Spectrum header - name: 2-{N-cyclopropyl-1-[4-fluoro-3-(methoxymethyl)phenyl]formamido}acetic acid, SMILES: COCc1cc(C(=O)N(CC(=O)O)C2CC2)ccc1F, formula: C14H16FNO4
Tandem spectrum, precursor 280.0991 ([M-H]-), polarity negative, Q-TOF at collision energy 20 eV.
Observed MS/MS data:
high (30-100%): 204.083, 236.110, 280.100. mid (5-30%): 96.046, 139.057, 175.044, 181.067, 189.059, 234.095.
